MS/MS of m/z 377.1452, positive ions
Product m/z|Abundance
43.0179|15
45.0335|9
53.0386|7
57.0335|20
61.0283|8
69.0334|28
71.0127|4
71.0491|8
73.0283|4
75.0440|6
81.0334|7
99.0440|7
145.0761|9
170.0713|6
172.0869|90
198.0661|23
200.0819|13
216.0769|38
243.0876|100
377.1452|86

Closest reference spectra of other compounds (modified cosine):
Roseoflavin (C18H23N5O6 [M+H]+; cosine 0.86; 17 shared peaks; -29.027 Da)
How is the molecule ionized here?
[M+H]+
What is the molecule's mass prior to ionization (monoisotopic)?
376.1383
Give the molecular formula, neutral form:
C17H20N4O6
Note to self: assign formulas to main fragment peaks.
243.0876 C12H11N4O2+, 69.0334 C4H5O+, 57.0335 C3H5O+
Compound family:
Organoheterocyclic compounds > Pteridines and derivatives > Alloxazines and isoalloxazines
What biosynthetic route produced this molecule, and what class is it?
Alkaloids; Pseudoalkaloids
Deduced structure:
Cc1cc2nc3c(=O)[nH]c(=O)nc-3n(CC(O)C(O)C(O)CO)c2cc1C
Name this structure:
riboflavin
Which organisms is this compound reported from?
Eremothecium gossypii, Homo sapiens, Formica polyctena, Escherichia coli, among others
Which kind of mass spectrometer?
Orbitrap ID-X
Collision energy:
merged NCE 20/45/60
